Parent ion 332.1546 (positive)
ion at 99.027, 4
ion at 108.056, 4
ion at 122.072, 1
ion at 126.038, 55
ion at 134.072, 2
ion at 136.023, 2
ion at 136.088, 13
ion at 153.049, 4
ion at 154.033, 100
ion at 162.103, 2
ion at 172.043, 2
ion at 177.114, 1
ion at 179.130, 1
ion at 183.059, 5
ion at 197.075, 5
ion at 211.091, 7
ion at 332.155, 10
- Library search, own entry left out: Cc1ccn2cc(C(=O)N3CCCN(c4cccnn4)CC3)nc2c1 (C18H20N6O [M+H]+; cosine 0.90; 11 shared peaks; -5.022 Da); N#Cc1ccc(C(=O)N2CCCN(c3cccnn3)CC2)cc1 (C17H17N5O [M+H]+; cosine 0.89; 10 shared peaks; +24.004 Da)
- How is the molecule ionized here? [M+H]+
- Uncharged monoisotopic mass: 331.1467
- From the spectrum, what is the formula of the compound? C16H21N5OS
- SMILES: CC(C)c1scnc1C(=O)N1CCCN(c2cccnn2)CC1
- Instrument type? Bruker timsTOF Pro 2
- CE: 40 eV
- Collision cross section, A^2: 172.7
